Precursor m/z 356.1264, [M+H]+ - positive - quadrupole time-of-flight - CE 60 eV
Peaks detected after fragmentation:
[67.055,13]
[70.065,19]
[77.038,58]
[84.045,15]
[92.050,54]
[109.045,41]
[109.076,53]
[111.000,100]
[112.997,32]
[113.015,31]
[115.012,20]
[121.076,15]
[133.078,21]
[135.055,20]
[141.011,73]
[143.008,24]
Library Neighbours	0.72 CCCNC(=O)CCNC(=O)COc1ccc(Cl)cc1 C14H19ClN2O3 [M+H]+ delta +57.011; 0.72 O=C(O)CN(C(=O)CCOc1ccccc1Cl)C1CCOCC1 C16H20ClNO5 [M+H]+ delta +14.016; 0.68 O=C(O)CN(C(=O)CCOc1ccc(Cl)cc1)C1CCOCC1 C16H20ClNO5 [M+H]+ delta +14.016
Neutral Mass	355.1187
Formula	C17H22ClNO5
Diagnostic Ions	77.038 = phenyl
Groups	carboxylic acid; amide; benzene ring; aryl chloride
Smiles	O=C(O)CCN(C(=O)CCOc1ccc(Cl)cc1)C1CCOCC1
Name	3-[3-(4-chlorophenoxy)-N-(oxan-4-yl)propanamido]propanoic acid
